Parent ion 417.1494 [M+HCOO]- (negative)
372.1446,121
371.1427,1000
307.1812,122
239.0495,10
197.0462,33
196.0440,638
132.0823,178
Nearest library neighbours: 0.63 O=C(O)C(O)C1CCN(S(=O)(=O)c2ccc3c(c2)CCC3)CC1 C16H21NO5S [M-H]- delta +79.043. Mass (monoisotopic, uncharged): 372.1508. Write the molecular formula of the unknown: C20H24N2O3S. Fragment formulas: 371.1427 C20H23N2O3S-; 307.1812 C20H23N2O-; 196.0440 C9H10NO2S-; 132.0823 C9H10N-. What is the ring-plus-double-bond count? 10. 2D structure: Cc1ccccc1CC(C)NC(=O)N1CCS(=O)(=O)c2ccccc2C1. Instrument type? Bruker timsTOF Pro 2. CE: 20 eV. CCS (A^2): 192.1.
